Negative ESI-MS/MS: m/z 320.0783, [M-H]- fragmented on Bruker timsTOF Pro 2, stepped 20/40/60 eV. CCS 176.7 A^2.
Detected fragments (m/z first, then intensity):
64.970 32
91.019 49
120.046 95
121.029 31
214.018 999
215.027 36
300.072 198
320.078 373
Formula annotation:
C13H17F2NO4S
Which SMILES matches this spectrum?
C(C(C)CC(F)F)S(=O)(=O)NCc1ccc2c(c1)OCO2
